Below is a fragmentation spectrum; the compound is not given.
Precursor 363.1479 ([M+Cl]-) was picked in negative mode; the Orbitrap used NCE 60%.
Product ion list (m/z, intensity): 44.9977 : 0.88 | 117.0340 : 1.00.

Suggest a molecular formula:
C19H24N2O3
Does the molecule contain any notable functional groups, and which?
amide, benzene ring
Structural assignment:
CC(C)CC(C(=O)Nc1ccc2c(c1)OCCCO2)n1cccc1
